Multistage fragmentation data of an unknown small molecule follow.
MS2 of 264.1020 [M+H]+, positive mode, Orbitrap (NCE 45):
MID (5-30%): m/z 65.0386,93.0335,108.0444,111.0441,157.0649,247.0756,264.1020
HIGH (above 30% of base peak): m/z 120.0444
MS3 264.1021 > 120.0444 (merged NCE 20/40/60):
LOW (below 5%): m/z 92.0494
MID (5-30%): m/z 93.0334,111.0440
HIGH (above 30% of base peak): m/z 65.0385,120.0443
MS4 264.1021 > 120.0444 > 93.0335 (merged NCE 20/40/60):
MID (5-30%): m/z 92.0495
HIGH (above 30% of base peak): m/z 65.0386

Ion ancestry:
C17H14NO2+ -(C10H8O)-> C7H6NO+ -(CHN)-> C6H5O+
Formula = C17H13NO2
Class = Naphthols and derivatives
Smiles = Oc1ccccc1N=Cc1c(O)ccc2ccccc12
Name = HAMNO
